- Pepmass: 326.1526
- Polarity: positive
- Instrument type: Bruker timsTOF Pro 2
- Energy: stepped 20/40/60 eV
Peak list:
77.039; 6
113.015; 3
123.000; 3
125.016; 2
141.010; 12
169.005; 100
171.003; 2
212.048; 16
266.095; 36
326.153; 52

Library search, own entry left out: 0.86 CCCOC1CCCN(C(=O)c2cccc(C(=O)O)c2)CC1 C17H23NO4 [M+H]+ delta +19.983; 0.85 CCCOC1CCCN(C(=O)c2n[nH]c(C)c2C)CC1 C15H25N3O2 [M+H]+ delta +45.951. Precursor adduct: [M+H]+. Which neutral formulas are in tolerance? C14H25ClFNO4 (-0.9 ppm), C17H24ClNO3 (+2.6 ppm), C23H19NO (-4.1 ppm), C10H20F5N3O3 (+8.7 ppm); 37 CHNOPSFCl formulas within 10 ppm. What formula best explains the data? C17H24ClNO3. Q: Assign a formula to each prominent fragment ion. 266.095 C14H17ClNO2+, 212.048 C10H11ClNO2+, 169.005 C8H6ClO2+. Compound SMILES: CCCOC1CCCN(Cc2cc(C(=O)O)ccc2Cl)CC1.
